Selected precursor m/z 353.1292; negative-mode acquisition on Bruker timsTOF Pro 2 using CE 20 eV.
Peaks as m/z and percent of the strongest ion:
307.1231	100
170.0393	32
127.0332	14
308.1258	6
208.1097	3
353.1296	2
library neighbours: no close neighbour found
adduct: [M+HCOO]-
formula: C14H20N4O2S
neutral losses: CH2O2 (formic acid from the adduct) to 307.1231
groups: urea; thiazole
smiles: CCc1noc(CC)c1CNC(=O)NCc1scnc1C
